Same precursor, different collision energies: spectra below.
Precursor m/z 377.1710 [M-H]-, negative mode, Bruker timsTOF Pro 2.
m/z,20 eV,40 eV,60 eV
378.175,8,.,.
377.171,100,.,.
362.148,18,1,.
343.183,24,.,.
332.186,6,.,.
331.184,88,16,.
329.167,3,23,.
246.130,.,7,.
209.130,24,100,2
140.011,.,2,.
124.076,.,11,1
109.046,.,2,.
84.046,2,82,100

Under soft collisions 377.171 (C20H26FN2O2S-) leads; under hard collisions 84.046 (C4H6NO-) leads.
FRAGMENTS: 362.148 C19H23FN2O2S-; 331.184 C19H24FN2O2-; 329.167 C19H22FN2O2-; 209.130 C11H17N2O2-; 124.076 C7H10NO-; 84.046 C4H6NO-
FORMULA: C20H27FN2O2S
SMILES: CSCc1cc(F)ccc1CNC(=O)C1CCCCC1N1CCCC1=O
